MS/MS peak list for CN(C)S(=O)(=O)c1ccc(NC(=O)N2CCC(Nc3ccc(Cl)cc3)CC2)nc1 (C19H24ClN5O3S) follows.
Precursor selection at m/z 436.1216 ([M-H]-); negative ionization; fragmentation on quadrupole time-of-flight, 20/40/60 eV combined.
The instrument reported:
436.121 / 100 <C19H23ClN5O3S->; 209.085 / 71 <C11H14ClN2->; 200.050 / 19 <C7H10N3O2S->; 152.027 / 19 <C8H7ClN->
126.011 / 17 <C6H5ClN->; 328.109 / 10; 156.000 / 4; 207.070 / 3 <C11H12ClN2->
Ion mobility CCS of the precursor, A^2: 214.1
